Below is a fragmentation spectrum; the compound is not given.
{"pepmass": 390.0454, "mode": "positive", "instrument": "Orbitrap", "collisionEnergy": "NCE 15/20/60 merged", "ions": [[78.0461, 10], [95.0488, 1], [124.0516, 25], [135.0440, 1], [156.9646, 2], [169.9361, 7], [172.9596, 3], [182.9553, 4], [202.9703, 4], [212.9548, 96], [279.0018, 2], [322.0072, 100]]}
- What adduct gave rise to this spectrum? [M+H]+
- From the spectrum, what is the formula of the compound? C17H16BrN3O3
- What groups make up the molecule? amide, methoxy, benzene ring, furan, pyrazole, aryl bromide
- Translate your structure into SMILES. C(NC(=O)c1cc(OC)ccc1Br)C(c1ccco1)n1cccn1
